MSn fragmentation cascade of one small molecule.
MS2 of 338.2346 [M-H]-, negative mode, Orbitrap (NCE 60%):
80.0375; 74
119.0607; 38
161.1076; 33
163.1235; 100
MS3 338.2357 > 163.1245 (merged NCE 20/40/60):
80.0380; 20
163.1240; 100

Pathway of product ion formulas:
C20H28N5- -(C10H13N3)-> C10H15N2-
Formula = C20H29N5
Smiles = c1cc(CNC(c2ncc[nH]2)C2CCCCC2)cc(N2CCCC2)n1
